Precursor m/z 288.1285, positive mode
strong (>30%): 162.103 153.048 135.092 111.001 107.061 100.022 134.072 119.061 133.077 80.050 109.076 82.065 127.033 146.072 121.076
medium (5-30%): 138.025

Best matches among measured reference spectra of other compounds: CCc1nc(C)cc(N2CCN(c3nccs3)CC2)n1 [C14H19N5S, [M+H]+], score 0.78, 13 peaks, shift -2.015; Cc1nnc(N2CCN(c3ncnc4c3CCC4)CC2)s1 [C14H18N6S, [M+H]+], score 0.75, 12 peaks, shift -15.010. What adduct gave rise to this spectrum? [M+H]+. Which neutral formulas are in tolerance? C9H20F2N3O3P (+0.7 ppm), C12H24Cl2FNO (-2.3 ppm), C14H17N5S (+2.6 ppm), C13H21NO4S (+7.3 ppm), C10H23ClFN3OS (-7.7 ppm); 25 CHNOPSFCl formulas within 10 ppm. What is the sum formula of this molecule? C14H17N5S. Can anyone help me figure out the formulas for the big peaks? 162.103 C9H12N3+, 153.048 C7H9N2S+, 134.072 C7H8N3+, 133.077 C8H9N2+, 127.033 C5H7N2S+, 119.061 C7H7N2+, 111.001 C4H3N2S+, 107.061 C6H7N2+. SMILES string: c1csc(N2CCN(c3ncnc4c3CCC4)CC2)n1. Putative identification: 1-{5H,6H,7H-cyclopenta[d]pyrimidin-4-yl}-4-(1,3-thiazol-2-yl)piperazine. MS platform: Bruker timsTOF Pro 2. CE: 60 eV. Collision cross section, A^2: 166.7.
